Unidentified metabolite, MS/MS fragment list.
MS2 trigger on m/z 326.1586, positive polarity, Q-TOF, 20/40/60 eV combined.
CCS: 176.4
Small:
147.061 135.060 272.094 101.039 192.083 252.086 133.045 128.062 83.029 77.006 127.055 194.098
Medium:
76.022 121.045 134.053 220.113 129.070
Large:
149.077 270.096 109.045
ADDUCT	[M+H]+
FORMULA	C17H24FNO2S
SMILES	CC(C)(C)S(=O)CCNC(=O)C1(c2cccc(F)c2)CCC1
